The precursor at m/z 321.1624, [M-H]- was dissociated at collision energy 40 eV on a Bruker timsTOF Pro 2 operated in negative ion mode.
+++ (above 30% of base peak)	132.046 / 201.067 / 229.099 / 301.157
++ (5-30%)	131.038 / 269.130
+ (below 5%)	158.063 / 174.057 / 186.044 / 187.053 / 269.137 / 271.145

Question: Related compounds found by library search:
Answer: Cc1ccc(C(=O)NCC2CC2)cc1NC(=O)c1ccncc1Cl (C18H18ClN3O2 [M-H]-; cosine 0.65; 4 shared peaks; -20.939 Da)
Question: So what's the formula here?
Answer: C17H23FN2O3
Question: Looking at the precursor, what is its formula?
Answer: C17H22FN2O3-
Question: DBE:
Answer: 7
Question: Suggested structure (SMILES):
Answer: CC1(C)C(NC(=O)c2ccc(F)c(NC(C)=O)c2)CC1(C)OC
